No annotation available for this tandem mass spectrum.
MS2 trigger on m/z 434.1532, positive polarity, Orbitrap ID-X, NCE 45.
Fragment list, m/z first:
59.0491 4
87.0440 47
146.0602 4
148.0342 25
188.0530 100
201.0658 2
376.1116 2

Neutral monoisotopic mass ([M+H]+): 434.1532 - 1.0073 = 433.1459 Da
Candidates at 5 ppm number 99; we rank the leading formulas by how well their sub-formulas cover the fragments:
C24H23N3O3S -0.2 ppm, 100%
C16H19N9O6 +0.2 ppm, 100%
C15H25FN7O3PS -0.5 ppm, 100%
C14H21F2N9O3S +0.7 ppm, 100%
C16H25ClFN7O2S -0.9 ppm, 100%
The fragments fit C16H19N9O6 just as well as C24H23N3O3S, but the true formula is C24H23N3O3S (-0.2 ppm, RDBE 15).
The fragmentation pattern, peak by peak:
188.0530 C11H10NS+, loss of C13H14N2O3
87.0440 C4H7O2+, loss of C20H17N3OS
59.0491 C3H7O+, loss of C21H17N3O2S
These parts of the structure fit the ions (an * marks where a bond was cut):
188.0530 *Cc1nc(-c2ccc(C)cc2)cs1
87.0440 *C1OCCCO1
Which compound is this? PHT-7.3, C24H23N3O3S, SMILES Cc1ccc(-c2csc(Cn3nc(CC4OCCCO4)c4ccccc4c3=O)n2)cc1.
